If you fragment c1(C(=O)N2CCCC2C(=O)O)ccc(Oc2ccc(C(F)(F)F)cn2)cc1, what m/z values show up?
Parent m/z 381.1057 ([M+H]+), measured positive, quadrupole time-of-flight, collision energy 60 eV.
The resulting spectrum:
Strong (30-100%): 238.048 [C12H7F3NO+]
Medium (5-30%): 141.058 146.022 [C6H3F3N+] 169.053 190.047 210.053 [C11H7F3N+] 218.041 [C12H6F2NO+] 266.043 [C13H7F3NO2+]
Weak (0-5%): 163.036 164.033 [C8H6NO3+] 183.042 209.046 [C11H6F3N+]
